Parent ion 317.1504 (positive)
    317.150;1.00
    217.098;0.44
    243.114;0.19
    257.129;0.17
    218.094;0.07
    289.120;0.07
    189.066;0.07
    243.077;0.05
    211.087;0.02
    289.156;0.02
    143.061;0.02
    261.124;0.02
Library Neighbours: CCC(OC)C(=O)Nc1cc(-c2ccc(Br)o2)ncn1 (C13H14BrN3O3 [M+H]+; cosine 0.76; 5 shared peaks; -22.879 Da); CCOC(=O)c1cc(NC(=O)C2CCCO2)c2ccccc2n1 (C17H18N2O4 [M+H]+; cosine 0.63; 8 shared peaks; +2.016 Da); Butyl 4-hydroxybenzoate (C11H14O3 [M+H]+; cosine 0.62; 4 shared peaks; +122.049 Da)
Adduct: [M+H]+
Neutral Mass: 316.1423
Formula: C17H20N2O4
Smiles: CCOC(=O)c1cc(NC(=O)C(CC)OC)c2ccccc2n1
Instrument: Bruker timsTOF Pro 2
Collision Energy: 20 eV
Ccs: 175.3
